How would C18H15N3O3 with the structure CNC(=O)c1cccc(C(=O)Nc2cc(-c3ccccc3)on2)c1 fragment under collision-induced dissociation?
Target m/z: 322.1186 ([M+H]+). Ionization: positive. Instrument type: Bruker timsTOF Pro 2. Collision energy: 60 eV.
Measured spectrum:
(134.0606, 0.13) [C8H8NO+]; (116.0501, 0.14) [C8H6N+]; (106.0654, 1.00) [C7H8N+]; (105.0334, 0.10) [C7H5O+]
(103.0182, 0.35) [C7H3O+]; (90.0342, 0.12) [C6H4N+]; (77.0387, 0.24) [C6H5+]; (75.0230, 0.40) [C6H3+]
